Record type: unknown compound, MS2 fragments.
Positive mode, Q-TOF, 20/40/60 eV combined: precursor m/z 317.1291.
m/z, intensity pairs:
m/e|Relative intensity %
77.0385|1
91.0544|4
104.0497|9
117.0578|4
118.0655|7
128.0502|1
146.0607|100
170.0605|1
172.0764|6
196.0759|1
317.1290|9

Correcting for [M+H]+, the parent compound comes out at 317.1291 - 1.0073 = 316.1218 Da.
52 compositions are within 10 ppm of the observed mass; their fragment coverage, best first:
C17H17FN2O3 -1.6 ppm, 100%
C20H16N2O2 +2.0 ppm, 100%
C10H14F2N8O2 +3.3 ppm, 100%
C15H17ClN6 +4.7 ppm, 100%
No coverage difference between C20H16N2O2 and C15H17ClN6 was observed; formula = C20H16N2O2 (+2.0 ppm, RDBE 14).
So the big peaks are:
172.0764 C11H10NO+, loss of C9H7NO
146.0607 C9H8NO+, loss of C11H9NO
118.0655 C8H8N+, loss of C12H9NO2
117.0578 C8H7N+, loss of C12H10NO2
Bond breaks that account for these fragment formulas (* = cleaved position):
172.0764 *Cc1nc(-c2ccccc2)oc1C
146.0607 *Oc1ccc2ncccc2c1
It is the C20H16N2O2 compound drawn as c1(COc2ccc3ncccc3c2)nc(-c2ccccc2)oc1C.
